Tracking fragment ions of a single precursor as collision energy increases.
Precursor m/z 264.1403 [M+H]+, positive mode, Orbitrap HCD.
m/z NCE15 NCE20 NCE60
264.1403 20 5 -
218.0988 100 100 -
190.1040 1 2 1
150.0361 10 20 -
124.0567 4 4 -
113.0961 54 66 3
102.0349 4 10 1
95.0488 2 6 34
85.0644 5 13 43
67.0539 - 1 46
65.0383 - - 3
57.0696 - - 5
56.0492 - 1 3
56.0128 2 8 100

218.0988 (C10H14F2NO2+) rules the low-energy spectrum, and 56.0128 (C2H2NO+) rules the high-energy one.
{"formula": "C12H19F2NO3", "smiles": "CCOC1(C(=O)N2CC(OC(F)F)C2)CCCC1"}
